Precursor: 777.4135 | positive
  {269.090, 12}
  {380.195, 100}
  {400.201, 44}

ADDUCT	[2M+Na]+
FORMULA	C20H28FN3O3
FRAGMENTS	400.201 C20H28FN3NaO3+; 380.195 C20H27N3NaO3+; 269.090 C13H14N2NaO3+
SMILES	CC1(F)CCCCN(C(=O)NC(C(=O)N2CCOCC2)c2ccccc2)C1
NAME	3-fluoro-3-methyl-N-[2-(morpholin-4-yl)-2-oxo-1-phenylethyl]azepane-1-carboxamide
INSTRUMENT	Bruker timsTOF Pro 2
COLLISION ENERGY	60 eV
CCS	273.8
